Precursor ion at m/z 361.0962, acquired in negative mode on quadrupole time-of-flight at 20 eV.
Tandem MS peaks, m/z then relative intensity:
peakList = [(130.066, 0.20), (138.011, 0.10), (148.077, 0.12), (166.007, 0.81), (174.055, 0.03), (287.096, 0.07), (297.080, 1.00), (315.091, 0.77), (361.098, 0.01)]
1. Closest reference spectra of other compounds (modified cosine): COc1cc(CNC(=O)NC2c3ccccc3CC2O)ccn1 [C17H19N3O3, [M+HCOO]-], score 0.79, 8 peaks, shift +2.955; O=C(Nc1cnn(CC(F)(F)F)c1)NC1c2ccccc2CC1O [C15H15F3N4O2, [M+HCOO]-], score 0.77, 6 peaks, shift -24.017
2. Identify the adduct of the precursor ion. [M+HCOO]-
3. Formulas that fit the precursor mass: C17H17ClN2O2 (+0.4 ppm), C12H17FN4O3S (-8.0 ppm), C12H14F6N2O (-9.6 ppm); 59 CHNOPSFCl formulas within 10 ppm
4. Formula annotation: C17H17ClN2O2
5. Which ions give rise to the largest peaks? 315.091 C17H16ClN2O2-; 297.080 C17H14ClN2O-; 166.007 C8H5ClNO-
6. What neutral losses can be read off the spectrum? CH2O2 (formic acid from the adduct) to 315.091
7. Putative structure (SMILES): O=C(NCc1cccc(Cl)c1)NC1c2ccccc2CC1O
